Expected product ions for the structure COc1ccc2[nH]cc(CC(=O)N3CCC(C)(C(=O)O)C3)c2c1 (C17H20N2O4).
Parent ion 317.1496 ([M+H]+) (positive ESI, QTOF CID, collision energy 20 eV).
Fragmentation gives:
Strong (>30%): 130.087; 160.076; 317.150
Medium (5-30%): 84.081; 112.076
Weak (<5%): 271.144
CCS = 175.7
